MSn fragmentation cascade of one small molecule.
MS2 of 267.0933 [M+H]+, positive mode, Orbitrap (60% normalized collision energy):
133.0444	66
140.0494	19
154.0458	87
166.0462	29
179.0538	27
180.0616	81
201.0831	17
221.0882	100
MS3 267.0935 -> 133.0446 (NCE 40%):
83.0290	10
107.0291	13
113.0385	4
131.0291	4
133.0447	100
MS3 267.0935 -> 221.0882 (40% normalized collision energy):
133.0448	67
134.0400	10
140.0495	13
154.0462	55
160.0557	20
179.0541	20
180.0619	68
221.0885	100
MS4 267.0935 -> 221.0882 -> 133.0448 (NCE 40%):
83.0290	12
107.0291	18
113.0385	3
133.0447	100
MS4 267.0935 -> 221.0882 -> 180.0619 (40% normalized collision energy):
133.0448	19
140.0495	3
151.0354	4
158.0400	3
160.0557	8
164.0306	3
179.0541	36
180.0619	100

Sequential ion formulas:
C13H13F2N2O2+ -(CH2O2)-> C12H11F2N2+ -(C2H3N)-> C10H8F2N+
{"formula": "C13H12F2N2O2", "smiles": "Cc1c(CC(=O)O)c(C)nn1-c1ccc(F)cc1F"}
